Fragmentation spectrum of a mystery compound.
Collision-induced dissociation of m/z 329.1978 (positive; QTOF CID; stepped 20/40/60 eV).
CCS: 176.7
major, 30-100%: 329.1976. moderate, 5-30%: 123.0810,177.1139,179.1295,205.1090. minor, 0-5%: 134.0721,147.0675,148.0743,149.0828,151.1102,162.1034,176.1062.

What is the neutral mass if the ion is [M+H]+? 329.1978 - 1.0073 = 328.1905 Da.
Accurate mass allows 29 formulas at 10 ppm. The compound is C18H24N4O2 (+1.8 ppm, 9 rings plus double bonds).
Major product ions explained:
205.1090 C10H13N4O+, loss of C8H12O
179.1295 C9H15N4+, loss of C9H10O2
177.1139 C9H13N4+, loss of C9H12O2
176.1062 C11H14NO+, loss of C7H11N3O
162.1034 C9H12N3+, loss of C9H13NO2
149.0828 C7H9N4+, loss of C11H16O2
148.0743 C9H10NO+, loss of C9H15N3O
134.0721 C7H8N3+, loss of C11H17NO2
123.0810 C8H11O+, loss of C10H14N4O
The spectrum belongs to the C18H24N4O2 compound CCNc1cc2c(nn1)CCN(C(=O)C(C)c1cc(C)oc1C)C2.
